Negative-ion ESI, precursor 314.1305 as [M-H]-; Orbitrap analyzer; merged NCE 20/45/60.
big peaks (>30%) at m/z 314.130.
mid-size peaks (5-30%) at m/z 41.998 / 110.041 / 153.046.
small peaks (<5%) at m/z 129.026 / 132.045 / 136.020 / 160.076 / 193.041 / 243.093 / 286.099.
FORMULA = C17H18FN3O2
FRAGMENTS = 110.041 C6H5FN-; 41.998 CNO-
DIAGNOSTIC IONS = 41.998 = cyanate
RDBE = 10
GROUPS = amide; aniline nitrogen; benzene ring; aryl fluoride
SMILES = CCN(CC(=O)Nc1ccc(F)c(C(N)=O)c1)c1ccccc1
